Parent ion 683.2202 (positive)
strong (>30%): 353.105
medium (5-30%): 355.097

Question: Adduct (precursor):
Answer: [2M+Na]+
Question: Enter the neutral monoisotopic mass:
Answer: 330.1150
Question: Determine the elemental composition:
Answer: C16H18N4O2S
Question: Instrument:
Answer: Bruker timsTOF Pro 2
Question: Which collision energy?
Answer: 40 eV
Question: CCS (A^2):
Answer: 251.9
